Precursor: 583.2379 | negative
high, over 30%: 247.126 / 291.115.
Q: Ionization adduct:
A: [2M-H]-
Q: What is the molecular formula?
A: C15H17FN2O3
Q: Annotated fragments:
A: 291.115 C15H16FN2O3-, 247.126 C14H16FN2O-
Q: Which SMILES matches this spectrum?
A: Cc1ncc(C(=O)O)cc1C(=O)N1CC2CCC2(CF)C1
Q: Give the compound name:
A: rac-5-[(1R,5R)-1-(fluoromethyl)-3-azabicyclo[3.2.0]heptane-3-carbonyl]-6-methylpyridine-3-carboxylic acid
Q: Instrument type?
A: Bruker timsTOF Pro 2
Q: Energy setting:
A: 40 eV
Q: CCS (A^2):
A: 235.5
